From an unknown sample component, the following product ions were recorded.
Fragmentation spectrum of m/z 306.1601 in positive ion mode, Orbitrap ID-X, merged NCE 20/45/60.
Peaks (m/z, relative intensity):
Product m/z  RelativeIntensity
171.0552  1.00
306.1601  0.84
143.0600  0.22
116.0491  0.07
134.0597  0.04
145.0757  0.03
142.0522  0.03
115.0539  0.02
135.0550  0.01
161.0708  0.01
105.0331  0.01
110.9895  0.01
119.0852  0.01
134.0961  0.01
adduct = [M+H]+
formula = C19H19N3O
smiles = CCc1cccc(C)c1NC(=O)c1ccc(-n2cccn2)cc1
